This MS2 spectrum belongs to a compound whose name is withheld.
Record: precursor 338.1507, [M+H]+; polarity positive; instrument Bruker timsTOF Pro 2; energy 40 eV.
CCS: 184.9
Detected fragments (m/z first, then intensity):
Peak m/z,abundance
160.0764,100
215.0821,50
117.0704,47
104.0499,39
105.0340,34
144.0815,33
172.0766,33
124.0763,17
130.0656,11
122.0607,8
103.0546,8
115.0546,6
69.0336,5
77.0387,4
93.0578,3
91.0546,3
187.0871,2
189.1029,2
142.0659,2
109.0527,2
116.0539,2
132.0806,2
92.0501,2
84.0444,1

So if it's [M+H]+, the molecule itself is 338.1507 - 1.0073 = 337.1434 Da.
Got 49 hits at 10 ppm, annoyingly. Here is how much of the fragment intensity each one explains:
C16H20FN3O4 -1.1 ppm, 99%
C19H19N3O3 +2.3 ppm, 99%
C14H20ClN7O +4.9 ppm, 99%
Tie-break: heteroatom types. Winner C19H19N3O3 (+2.3 ppm, RDBE 12); runner-up C16H20FN3O4 needs more element kinds.
Assigned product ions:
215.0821 C12H11N2O2+, loss of C7H9NO
172.0766 C11H10NO+, loss of C8H10N2O2
160.0764 C10H10NO+, loss of C9H10N2O2
144.0815 C10H10N+, loss of C9H10N2O3
130.0656 C9H8N+, loss of C10H12N2O3
124.0763 C7H10NO+, loss of C12H10N2O2
122.0607 C7H8NO+, loss of C12H12N2O2
105.0340 C7H5O+, loss of C12H15N3O2
104.0499 C7H6N+, loss of C12H14N2O3
Possible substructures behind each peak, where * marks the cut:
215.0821 *C(=O)NCCc1coc(-c2ccccc2)n1
172.0766 *CCc1coc(-c2ccccc2)n1
160.0764 *Cc1coc(-c2ccccc2)n1
124.0763 *Nc1ccc(OC)cc1
Compound: COc1ccc(NC(=O)NCCc2coc(-c3ccccc3)n2)cc1; Formula: C19H19N3O3
